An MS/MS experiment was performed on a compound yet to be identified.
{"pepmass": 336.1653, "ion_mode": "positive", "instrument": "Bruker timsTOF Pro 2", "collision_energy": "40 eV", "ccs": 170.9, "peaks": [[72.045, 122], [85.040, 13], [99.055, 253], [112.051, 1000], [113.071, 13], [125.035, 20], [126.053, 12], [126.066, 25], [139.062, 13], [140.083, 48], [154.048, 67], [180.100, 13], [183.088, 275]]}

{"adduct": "[M+H]+", "neutral_mass": "335.1569", "formula": "C13H20F3N5O2", "smiles": "Cn1cnn(CC(=O)N2CCN(CC(F)(F)F)CC2(C)C)c1=O"}
